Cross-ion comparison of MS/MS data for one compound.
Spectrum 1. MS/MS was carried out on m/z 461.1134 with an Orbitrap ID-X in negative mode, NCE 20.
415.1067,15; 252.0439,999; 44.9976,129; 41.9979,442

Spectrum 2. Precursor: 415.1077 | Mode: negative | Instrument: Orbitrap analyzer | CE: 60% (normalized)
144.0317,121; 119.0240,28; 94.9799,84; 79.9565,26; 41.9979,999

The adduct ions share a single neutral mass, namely 416.1152 from 461.1134 as [M+HCOO]-, 416.1150 from 415.1077 as [M-H]-.
1. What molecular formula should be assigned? C19H20N4O5S
2. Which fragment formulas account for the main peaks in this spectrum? from the [M-H]- precursor, 41.9979 CNO-
3. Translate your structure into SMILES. COc1ccccc1CNC(=O)c1nnc(-c2ccc(S(=O)(=O)N(C)C)cc2)o1
4. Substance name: 5-[4-(DIMETHYLSULFAMOYL)PHENYL]-N-[(2-METHOXYPHENYL)METHYL]-1,3,4-OXADIAZOLE-2-CARBOXAMIDE
